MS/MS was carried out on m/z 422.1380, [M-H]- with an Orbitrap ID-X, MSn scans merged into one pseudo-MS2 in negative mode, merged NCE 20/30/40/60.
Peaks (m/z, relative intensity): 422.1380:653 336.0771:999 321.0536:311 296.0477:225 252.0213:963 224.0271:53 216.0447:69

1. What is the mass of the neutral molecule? 423.1462
2. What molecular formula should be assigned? C22H22ClN5O2
3. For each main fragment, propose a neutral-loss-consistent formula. 321.0536 C17H10ClN4O-; 296.0477 C17H11ClNO2-; 224.0271 C14H7ClN-
4. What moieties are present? amide; methoxy; benzene ring; aryl chloride
5. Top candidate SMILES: c12ccc(OC)cc1C(c1ccc(Cl)cc1)=NC(CC(=O)NCC)c1nnc(C)n1-2
